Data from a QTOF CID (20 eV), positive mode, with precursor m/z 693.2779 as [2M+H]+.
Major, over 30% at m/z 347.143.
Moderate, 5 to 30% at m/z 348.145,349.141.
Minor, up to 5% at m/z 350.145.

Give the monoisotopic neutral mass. 346.1351. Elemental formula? C18H22N2O3S.
